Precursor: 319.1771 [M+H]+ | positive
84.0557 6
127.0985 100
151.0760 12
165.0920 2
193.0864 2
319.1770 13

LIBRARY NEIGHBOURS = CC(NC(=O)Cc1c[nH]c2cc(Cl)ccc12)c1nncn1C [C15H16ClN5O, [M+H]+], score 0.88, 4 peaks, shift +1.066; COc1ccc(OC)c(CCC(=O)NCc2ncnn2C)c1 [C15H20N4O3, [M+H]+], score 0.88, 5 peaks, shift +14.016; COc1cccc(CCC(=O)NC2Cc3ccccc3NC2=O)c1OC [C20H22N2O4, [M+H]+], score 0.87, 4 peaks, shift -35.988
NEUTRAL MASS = 318.1692
CANDIDATE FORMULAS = C13H23FN4O4 (-1.6 ppm), C16H22N4O3 (+2.0 ppm), C16H30O2S2 (+3.5 ppm); 23 CHNOPSFCl formulas within 10 ppm
FORMULA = C16H22N4O3
FRAGMENTS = 151.0760 C9H11O2+, 127.0985 C5H11N4+, 84.0557 C3H6N3+
SMILES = COc1ccc(OC)c(CCC(=O)N(C)Cc2nc(C)n[nH]2)c1
NAME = 3-(2,5-dimethoxyphenyl)-N-methyl-N-[(3-methyl-1H-1,2,4-triazol-5-yl)methyl]propanamide
INSTRUMENT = Bruker timsTOF Pro 2
COLLISION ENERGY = 20 eV
CCS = 167.9
